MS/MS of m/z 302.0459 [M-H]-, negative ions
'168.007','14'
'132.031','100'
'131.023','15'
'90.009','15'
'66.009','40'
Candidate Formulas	C16H11F2NOS (+0.8 ppm), C10H11ClFN5O3 (-0.9 ppm), C12H15Cl2N3O2 (-3.2 ppm), C9H15ClFNO7 (+3.5 ppm), C13H9F4NO3 (+4.4 ppm); 29 CHNOPSFCl formulas within 5 ppm
Formula	C10H11ClFN5O3
Precursor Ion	C10H10ClFN5O3-
Class	Purine 2-deoxyribonucleosides
Groups	alcohol; imidazole; pyrimidine; aryl chloride
Smiles	Nc1nc(Cl)nc2c1ncn2C1OC(CO)C(O)C1F
Name	Clofarabine
Instrument	Orbitrap ID-X
Collision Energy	NCE 60
